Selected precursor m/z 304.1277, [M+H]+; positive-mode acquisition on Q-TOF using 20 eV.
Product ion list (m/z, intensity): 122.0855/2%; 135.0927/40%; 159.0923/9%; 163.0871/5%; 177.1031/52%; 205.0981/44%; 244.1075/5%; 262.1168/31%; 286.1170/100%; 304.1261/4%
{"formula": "C13H16F3N3O2", "smiles": "N(CC(=O)NCC(F)(F)F)c1cc(C)ccc1NC(C)=O"}
